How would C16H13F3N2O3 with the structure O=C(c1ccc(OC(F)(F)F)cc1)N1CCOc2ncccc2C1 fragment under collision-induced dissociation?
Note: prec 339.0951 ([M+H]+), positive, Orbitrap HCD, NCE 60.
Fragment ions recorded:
**dominant [30-100%]** 80.0490; 108.0438; 189.0152
**intermediate [5-30%]** 53.0383; 96.0439; 113.0392; 123.0347; 179.0309
